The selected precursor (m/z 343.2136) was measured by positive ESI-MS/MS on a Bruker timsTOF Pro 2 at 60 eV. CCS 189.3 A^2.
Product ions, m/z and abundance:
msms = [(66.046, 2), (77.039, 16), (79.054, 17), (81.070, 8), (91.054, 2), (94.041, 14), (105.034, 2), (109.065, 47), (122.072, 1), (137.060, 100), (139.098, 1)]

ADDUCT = [M+H]+
FORMULA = C19H26N4O2
GROUPS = methoxy; aniline nitrogen; benzene ring; pyrimidine
SMILES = COc1ccc(CNc2ccnc(N(C)C)n2)c(OC2CCCC2)c1
NAME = N4-{[2-(cyclopentyloxy)-4-methoxyphenyl]methyl}-N2,N2-dimethylpyrimidine-2,4-diamine
